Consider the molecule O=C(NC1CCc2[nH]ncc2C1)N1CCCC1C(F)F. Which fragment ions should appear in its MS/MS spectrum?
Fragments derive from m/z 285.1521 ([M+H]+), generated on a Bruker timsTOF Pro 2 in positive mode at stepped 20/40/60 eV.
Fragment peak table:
strong (>30%): 121.076 [C7H9N2+] 148.057 [C6H8F2NO+] 285.152 [C13H19F2N4O+]
medium (5-30%): 94.065 [C6H8N+] 164.082 [C8H10N3O+] 77.039 81.045 [C4H5N2+] 80.050 [C5H6N+] 85.045 [C5H6F+]
weak (<5%): 77.020 [C3H3F2+] 80.031 [C2H4F2N+] 105.049 102.072 [C5H9FN+] 81.057 106.051 [C6H6N2+] 104.050 [C7H6N+] 93.058 119.060 [C7H7N2+] 128.051 [C6H7FNO+]
Ion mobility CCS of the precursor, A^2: 166.6
